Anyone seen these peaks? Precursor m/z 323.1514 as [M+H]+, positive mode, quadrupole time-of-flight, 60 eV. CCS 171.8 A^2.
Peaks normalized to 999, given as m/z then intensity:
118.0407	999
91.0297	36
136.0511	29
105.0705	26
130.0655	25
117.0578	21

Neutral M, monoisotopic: 322.1430
Formulas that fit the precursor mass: C18H18N4O2 (+3.6 ppm), C13H18F4N4O (+7.6 ppm), C15H24F2O3S (+8.4 ppm), C11H23FN6S2 (+9.8 ppm); 37 CHNOPSFCl formulas within 10 ppm
What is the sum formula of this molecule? C18H18N4O2
Formula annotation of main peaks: 118.0407 C6H4N3+
Predicted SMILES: O=C(c1ccc2nc[nH]c2n1)N1CCCOC(c2ccccc2)C1
Name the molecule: 4-{3H-imidazo[4,5-b]pyridine-5-carbonyl}-2-phenyl-1,4-oxazepane
